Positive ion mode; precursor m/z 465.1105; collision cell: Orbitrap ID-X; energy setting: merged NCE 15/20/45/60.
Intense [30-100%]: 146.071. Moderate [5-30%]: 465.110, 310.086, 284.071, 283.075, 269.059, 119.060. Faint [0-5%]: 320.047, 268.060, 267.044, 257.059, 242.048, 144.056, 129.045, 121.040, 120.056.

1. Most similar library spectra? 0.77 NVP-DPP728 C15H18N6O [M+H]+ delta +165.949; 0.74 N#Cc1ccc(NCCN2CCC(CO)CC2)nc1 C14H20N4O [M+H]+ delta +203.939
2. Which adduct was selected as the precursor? [M+H]+
3. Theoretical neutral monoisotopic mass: 464.1031
4. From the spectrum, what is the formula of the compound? C22H18Cl2N8
5. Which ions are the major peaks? 283.075 C15H12ClN4+, 269.059 C14H10ClN4+, 146.071 C8H8N3+, 120.056 C6H6N3+, 119.060 C7H7N2+
6. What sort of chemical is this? Organoheterocyclic compounds > Diazines > Pyrimidines and pyrimidine derivatives
7. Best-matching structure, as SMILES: Cc1cnc(-c2cnc(NCCNc3ccc(C#N)cn3)nc2-c2ccc(Cl)cc2Cl)[nH]1
